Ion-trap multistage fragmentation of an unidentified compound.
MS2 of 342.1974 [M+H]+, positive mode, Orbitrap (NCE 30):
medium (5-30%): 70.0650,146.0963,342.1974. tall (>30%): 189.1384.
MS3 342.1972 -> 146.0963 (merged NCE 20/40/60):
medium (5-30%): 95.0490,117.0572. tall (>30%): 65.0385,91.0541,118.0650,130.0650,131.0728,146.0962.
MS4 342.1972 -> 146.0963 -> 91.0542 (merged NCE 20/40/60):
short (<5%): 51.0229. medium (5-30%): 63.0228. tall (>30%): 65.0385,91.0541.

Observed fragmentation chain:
C20H25FN3O+ -(C10H13FN2O)-> C10H12N+ -(C3H5N)-> C7H7+
Q: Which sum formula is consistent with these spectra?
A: C20H24FN3O
Q: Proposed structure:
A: c1cccc(C)c1N1CCN(CCC(=O)Nc2ccc(F)cc2)CC1
